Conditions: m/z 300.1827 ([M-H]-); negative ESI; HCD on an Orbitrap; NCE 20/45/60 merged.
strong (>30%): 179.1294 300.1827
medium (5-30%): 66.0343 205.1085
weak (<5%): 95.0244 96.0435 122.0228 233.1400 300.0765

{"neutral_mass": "301.1903", "precursor_ion": "C16H22N5O-", "fragments": "205.1085 C10H13N4O-; 179.1294 C9H15N4-; 96.0435 C3H4N4-; 66.0343 C4H4N-", "formula": "C16H23N5O", "rdbe": "8", "groups": "amide", "smiles": "CC(C(=O)Nc1n[nH]c(CCC2CCCC2)n1)n1cccc1"}
